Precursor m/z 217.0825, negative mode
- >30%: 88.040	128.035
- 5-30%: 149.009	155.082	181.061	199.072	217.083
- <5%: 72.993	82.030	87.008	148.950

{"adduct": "[M-H]-", "candidate_formulas": "C11H19ClS (+0.8 ppm), C8H14N2O5 (-2.3 ppm), C9H15FN2OS (+4.0 ppm), C14H12F2 (-4.3 ppm)", "formula": "C8H14N2O5", "precursor_ion": "C8H13N2O5-", "class": "Organic acids and derivatives > Carboxylic acids and derivatives > Amino acids, peptides, and analogues", "smiles": "C(N)(CCC(=O)NC(C)C(=O)O)C(=O)O", "name": "Gamma-Glutamylalanine", "instrument": "Orbitrap ID-X", "collision_energy": "NCE 15/20/60 merged"}
